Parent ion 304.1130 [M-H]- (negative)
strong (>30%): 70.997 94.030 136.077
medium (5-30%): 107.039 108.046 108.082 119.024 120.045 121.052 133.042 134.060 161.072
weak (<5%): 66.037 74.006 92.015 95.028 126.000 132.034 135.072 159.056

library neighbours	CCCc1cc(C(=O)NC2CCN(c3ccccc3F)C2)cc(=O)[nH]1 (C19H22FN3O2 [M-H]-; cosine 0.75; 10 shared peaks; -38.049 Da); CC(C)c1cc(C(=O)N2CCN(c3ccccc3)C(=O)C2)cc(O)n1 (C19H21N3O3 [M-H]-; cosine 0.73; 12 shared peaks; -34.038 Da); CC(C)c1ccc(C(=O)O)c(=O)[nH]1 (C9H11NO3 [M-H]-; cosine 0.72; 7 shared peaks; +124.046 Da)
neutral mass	305.1198
candidate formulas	C10H22F2NO5P (-0.3 ppm), C15H19N3O2S (+1.6 ppm), C9H21F2N3O4S (-5.9 ppm); 39 CHNOPSFCl formulas within 10 ppm
formula	C15H19N3O2S
precursor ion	C15H18N3O2S-
fragments	136.077 C8H10NO-, 134.060 C8H8NO-, 94.030 C5H4NO-
smiles	Cc1nc(C)c(CNC(=O)c2cc(O)nc(C(C)C)c2)s1
instrument	Bruker timsTOF Pro 2
collision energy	60 eV
ccs	186.9
